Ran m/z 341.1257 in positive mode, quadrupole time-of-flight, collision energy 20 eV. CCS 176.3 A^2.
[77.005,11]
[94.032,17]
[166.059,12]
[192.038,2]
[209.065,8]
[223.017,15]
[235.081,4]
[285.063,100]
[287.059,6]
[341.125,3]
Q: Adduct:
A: [M+H]+
Q: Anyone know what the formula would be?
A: C12H19F3N4O2S
Q: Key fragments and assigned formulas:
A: 285.063 C8H12F3N4O2S+; 166.059 C5H7F3N3+; 94.032 C2H8NOS+
Q: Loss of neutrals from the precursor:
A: C4H8 (butene) to 285.063
Q: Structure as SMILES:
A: CC(C)(C)S(=O)CCNC(=O)Nc1cnn(CC(F)(F)F)c1
Q: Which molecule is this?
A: 3-[2-(2-methylpropane-2-sulfinyl)ethyl]-1-[1-(2,2,2-trifluoroethyl)-1H-pyrazol-4-yl]urea
